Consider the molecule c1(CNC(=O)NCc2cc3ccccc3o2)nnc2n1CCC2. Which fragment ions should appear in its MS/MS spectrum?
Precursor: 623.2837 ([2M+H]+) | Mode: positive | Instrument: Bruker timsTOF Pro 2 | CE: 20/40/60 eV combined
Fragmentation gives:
tall, over 30%: m/z 139.099 [C6H11N4+], 312.146 [C16H18N5O2+]
medium, 5 to 30%: m/z 122.072 [C6H8N3+], 131.050 [C9H7O+], 165.078 [C7H9N4O+]
short, up to 5%: m/z 110.072 [C5H8N3+]
CCS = 233.2
